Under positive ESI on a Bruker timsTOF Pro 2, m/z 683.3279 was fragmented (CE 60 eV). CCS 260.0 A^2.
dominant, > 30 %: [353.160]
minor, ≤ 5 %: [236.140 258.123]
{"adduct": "[2M+Na]+", "formula": "C17H22N4O3", "precursor_ion": "C34H44N8NaO6+", "fragments": "258.123 C14H16N3O2+, 236.140 C12H18N3O2+", "rdbe": "9", "smiles": "C1(OC)CC(COc2cccnc2)N(C(=O)c2cc(CC)n[nH]2)C1", "name": "3-{[(2S,4R)-1-(3-ethyl-1H-pyrazole-5-carbonyl)-4-methoxypyrrolidin-2-yl]methoxy}pyridine"}
